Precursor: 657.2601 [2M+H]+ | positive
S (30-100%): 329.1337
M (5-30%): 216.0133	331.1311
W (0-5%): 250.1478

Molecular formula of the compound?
C15H21FN2O3S
Instrument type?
Bruker timsTOF Pro 2
Which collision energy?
20/40/60 eV combined
CCS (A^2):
235.5
